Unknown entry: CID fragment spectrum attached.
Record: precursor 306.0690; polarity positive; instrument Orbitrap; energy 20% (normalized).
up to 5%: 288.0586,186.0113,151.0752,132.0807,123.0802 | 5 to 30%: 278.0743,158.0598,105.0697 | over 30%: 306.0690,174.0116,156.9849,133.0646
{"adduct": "[M+H-H2O]+", "neutral_mass": "323.0724", "precursor_ion": "C16H14ClFNO2+", "fragments": "174.0116 C7H6ClFNO+, 156.9849 C7H3ClFO+, 133.0646 C9H9O+", "formula": "C16H15ClFNO3", "smiles": "c1cc(F)c(C(=O)NCC2(O)CCCc3occc32)c(Cl)c1"}
